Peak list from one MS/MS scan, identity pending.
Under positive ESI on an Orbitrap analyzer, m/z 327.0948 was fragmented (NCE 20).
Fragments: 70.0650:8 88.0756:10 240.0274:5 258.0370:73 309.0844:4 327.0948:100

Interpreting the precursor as [M+H]+ gives M = 327.0948 - 1.0073, i.e. 326.0875 Da.
Taking C15H13F3N2O3 from the 41 candidates at 5 ppm (-0.9 ppm error, RDBE 9).
Going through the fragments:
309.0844 C15H12F3N2O2+, loss of water (H2O)
240.0274 C11H5F3NO2+, loss of C4H9NO
88.0756 C4H10NO+, loss of C11H4F3NO2
70.0650 C4H8N+, loss of C11H6F3NO3
Substructure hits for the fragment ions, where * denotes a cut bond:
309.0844 *C1(C)CN(C(=O)c2cc3ccc(C(F)(F)F)cc3[nH]c2=O)C1
240.0274 *C(=O)c1cc2ccc(C(F)(F)F)cc2[nH]c1=O
88.0756 *N1CC(C)(O)C1
70.0650 *N1CC(*)(C)C1
The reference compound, CC1(O)CN(C(=O)c2cc3ccc(C(F)(F)F)cc3[nH]c2=O)C1, has the formula C15H13F3N2O3.
